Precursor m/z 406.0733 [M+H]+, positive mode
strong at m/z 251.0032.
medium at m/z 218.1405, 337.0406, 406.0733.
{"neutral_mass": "405.0647", "candidate_formulas": "C13H17FN5O5PS (-2.9 ppm), C19H17Cl2N3O3 (+3.3 ppm), C11H18Cl2F5N3O3 (+3.7 ppm); 103 CHNOPSFCl formulas within 5 ppm", "formula": "C19H17Cl2N3O3", "groups": "benzene ring, aryl chloride", "name": "Difenoconazole", "smiles": "CC1COC(Cn2cncn2)(c2ccc(Oc3ccc(Cl)cc3)cc2Cl)O1", "instrument": "Orbitrap ID-X", "collision_energy": "NCE 20"}
